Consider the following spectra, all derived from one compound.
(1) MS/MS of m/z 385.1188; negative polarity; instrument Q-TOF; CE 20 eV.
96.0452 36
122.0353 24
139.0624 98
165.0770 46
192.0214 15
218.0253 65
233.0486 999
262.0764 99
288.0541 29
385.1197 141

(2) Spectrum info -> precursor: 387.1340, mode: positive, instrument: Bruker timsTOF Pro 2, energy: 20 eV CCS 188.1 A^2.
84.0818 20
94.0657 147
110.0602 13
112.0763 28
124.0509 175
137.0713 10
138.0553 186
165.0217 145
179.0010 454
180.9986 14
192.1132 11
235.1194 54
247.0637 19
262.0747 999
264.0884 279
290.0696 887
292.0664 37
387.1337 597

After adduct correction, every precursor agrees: 386.1261 from 385.1188 as [M-H]-, 386.1267 from 387.1340 as [M+H]+.
Formula: C18H19ClN6O2
Fragments: from the [M-H]- precursor, 262.0764 C13H13ClN3O-; 233.0486 C12H10ClN2O-; 165.0770 C7H9N4O-; 139.0624 C5H7N4O-; 96.0452 C5H6NO-
Smiles: Cn1cc(NC(=O)N2CCCC(c3nc(-c4ccc(Cl)cc4)no3)C2)cn1
